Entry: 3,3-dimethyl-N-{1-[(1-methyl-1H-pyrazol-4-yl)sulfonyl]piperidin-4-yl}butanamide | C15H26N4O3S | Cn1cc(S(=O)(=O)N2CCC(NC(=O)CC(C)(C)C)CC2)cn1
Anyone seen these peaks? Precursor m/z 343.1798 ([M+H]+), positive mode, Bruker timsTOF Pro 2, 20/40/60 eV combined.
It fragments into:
strong (>30%): 145.007 [C4H5N2O2S+] 228.080 [C9H14N3O2S+] 245.107 [C9H17N4O2S+] 343.180 [C15H27N4O3S+]
medium (5-30%): 99.081 [C6H11O+] 174.034 247.105
weak (<5%): 71.086 [C5H11+] 81.045 [C4H5N2+] 82.065 [C5H8N+] 97.040 147.003
